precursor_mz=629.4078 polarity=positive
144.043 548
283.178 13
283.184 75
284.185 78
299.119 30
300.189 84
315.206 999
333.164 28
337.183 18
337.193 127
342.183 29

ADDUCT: [2M+H]+
FORMULA: C19H26N2O2
GROUPS: amide; methoxy; benzene ring; indole
SMILES: COCCC1(CNC(=O)c2ccc3cc[nH]c3c2)CCCCC1
INSTRUMENT: Bruker timsTOF Pro 2
COLLISION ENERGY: 20/40/60 eV combined
CCS: 244.6
